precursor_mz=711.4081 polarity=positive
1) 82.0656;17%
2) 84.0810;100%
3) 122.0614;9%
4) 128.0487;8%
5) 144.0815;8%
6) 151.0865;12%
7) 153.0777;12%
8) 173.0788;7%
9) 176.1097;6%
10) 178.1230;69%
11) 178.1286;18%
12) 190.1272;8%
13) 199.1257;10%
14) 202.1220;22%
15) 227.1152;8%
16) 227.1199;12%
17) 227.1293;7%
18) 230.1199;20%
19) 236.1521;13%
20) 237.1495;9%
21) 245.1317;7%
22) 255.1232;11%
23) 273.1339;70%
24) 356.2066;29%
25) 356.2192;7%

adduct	[2M+H]+
formula	C19H25N5O2
diagnostic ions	84.0810 = tetrahydropyridinium (piperidine type)
smiles	CC1CN(C(=O)c2cn(C3CCNCC3)nn2)CC(c2ccccc2)O1
instrument	Bruker timsTOF Pro 2
collision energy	60 eV
ccs	282.6
